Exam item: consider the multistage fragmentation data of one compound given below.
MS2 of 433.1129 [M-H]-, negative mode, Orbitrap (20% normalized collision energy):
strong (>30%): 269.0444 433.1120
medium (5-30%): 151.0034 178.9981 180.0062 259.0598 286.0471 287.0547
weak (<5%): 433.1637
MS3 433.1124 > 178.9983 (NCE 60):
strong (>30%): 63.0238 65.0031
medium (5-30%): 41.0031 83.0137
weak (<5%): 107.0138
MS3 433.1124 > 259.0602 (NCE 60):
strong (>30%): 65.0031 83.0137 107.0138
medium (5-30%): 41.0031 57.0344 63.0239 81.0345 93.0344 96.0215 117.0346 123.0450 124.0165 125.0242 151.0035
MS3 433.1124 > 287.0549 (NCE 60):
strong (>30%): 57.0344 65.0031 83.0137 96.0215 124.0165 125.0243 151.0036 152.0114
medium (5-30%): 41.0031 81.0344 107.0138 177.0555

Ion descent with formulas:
C21H21O10- -(C13H18O5)-> C8H3O5-
C21H21O10- -(C7H10O5)-> C14H11O5-
C21H21O10- -(C6H10O4)-> C15H11O6-
Formula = C21H22O10
Np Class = Shikimates and Phenylpropanoids; Flavonoids
Smiles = O=C1c2c(O)cc(O)cc2OC(c2ccc(O)cc2)C1OC1OC(C)C(O)C(O)C1O
Name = Engeletin
Reported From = Vitis vinifera, Smilax glabra, Smilax china and 2 more
